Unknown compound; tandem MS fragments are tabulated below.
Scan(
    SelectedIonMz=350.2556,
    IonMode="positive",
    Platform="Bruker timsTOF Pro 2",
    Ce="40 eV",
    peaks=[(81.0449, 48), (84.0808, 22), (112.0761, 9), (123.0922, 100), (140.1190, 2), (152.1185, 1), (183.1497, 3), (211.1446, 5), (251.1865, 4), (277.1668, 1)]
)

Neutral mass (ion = [M+H]+): 350.2556 - 1.0073 = 349.2483 Da.
12 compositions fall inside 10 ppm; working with C18H31N5O2 (+1.6 ppm; RDBE 6).
Going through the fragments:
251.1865 C13H23N4O+, loss of C5H9NO
211.1446 C11H19N2O2+, loss of C7H13N3
123.0922 C7H11N2+, loss of C11H21N3O2
112.0761 C6H10NO+, loss of C12H22N4O
84.0808 C5H10N+, loss of C13H22N4O2; tetrahydropyridinium (piperidine type)
81.0449 C4H5N2+, loss of C14H27N3O2
Give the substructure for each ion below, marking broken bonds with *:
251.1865 *N1CCCC(C(=O)NCc2ccn(C(C)C)n2)C1
211.1446 *C(=O)C1CCCN(C(=O)NCC(C)C)C1
123.0922 *Cc1ccn(C(C)C)n1
84.0808 *C1CCCN(*)C1
It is N1-(2-methylpropyl)-N3-{[1-(propan-2-yl)-1H-pyrazol-3-yl]methyl}piperidine-1,3-dicarboxamide, C18H31N5O2; SMILES string CC(C)CNC(=O)N1CCCC(C(=O)NCc2ccn(C(C)C)n2)C1.
